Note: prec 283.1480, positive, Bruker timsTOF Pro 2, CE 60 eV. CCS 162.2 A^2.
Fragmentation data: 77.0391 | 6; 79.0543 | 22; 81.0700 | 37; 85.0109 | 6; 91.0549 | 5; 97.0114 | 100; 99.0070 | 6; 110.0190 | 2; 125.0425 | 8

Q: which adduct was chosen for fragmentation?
[M+H]+
Neutral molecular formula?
C14H22N2O2S
Best-matching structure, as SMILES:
C1(CNC(=O)NCC(C)c2ccsc2)CCC(O)C1
